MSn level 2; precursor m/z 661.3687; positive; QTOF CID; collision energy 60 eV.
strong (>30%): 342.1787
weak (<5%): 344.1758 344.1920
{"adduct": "[2M+Na]+", "formula": "C17H25N3O3", "rdbe": "7"}
